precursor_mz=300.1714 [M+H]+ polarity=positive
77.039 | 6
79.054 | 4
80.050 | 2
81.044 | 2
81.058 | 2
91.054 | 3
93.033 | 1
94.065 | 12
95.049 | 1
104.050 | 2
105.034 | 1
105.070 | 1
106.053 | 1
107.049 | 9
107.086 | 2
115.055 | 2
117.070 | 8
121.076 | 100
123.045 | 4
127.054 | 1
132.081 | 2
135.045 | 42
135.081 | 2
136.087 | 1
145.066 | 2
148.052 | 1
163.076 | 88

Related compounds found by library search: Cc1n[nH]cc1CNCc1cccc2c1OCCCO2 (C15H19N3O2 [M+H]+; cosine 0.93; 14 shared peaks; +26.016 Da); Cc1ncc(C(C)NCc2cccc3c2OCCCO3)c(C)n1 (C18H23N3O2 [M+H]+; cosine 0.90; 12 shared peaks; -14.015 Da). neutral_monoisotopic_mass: 299.1634. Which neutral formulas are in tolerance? C12H24F3N3S (-0.6 ppm), C14H22FN3O3 (-1.3 ppm), C9H23ClFN7O (+1.5 ppm), C17H21N3O2 (+2.5 ppm); 22 CHNOPSFCl formulas within 10 ppm. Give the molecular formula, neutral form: C17H21N3O2. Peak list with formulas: 163.076 C10H11O2+, 135.045 C8H7O2+, 121.076 C7H9N2+. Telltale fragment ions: 91.054 = benzyl/tropylium, 77.039 = phenyl. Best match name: N-[(3,4-dihydro-2H-1,5-benzodioxepin-6-yl)methyl]-4,5,6,7-tetrahydro-1H-indazol-7-amine. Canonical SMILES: c1cc(CNC2CCCc3cn[nH]c32)c2c(c1)OCCCO2. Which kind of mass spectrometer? Bruker timsTOF Pro 2. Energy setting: 40 eV. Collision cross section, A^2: 170.6.
